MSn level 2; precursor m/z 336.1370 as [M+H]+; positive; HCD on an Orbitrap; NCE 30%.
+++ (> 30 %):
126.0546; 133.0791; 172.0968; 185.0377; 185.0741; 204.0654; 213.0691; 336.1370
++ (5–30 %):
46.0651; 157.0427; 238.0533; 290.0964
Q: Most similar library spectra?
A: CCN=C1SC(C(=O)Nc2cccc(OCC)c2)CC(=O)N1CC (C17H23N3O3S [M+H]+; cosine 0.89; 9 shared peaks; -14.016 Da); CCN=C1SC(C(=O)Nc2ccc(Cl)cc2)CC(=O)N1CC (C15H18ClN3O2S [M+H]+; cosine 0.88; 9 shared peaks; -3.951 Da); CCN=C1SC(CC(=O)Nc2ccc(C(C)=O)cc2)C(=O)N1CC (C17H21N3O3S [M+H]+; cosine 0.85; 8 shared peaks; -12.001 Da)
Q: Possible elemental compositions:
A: C15H23ClFNO4 (-0.7 ppm), C10H24Cl2FN5O2 (+1.8 ppm), C16H21N3O3S (-1.9 ppm), C8H23ClFN7O2S (-2.8 ppm); 31 CHNOPSFCl formulas within 5 ppm
Q: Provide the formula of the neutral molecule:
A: C16H21N3O3S
Q: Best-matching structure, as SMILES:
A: CCN=C1SC(C(=O)Nc2ccccc2OC)CC(=O)N1CC
